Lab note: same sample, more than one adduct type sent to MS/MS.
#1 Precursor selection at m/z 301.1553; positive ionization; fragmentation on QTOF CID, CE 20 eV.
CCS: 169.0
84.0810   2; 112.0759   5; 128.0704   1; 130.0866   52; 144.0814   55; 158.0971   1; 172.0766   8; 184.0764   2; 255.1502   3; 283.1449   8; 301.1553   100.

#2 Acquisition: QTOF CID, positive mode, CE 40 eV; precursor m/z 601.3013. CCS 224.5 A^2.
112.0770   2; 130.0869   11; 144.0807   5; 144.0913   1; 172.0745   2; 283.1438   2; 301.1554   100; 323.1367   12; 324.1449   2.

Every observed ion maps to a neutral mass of 300.1480 from 301.1553 as [M+H]+; 300.1470 from 601.3013 as [2M+H]+.
1. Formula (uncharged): C17H20N2O3
2. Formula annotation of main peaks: from the [M+H]+ precursor, 283.1449 C17H19N2O2+; 172.0766 C11H10NO+; 144.0814 C10H10N+; 130.0866 C6H12NO2+; 112.0759 C6H10NO+
3. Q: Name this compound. 1-[2-(4-methyl-1H-indol-3-yl)acetyl]piperidine-3-carboxylic acid
4. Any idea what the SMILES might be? Cc1cccc2[nH]cc(CC(=O)N3CCCC(C(=O)O)C3)c12
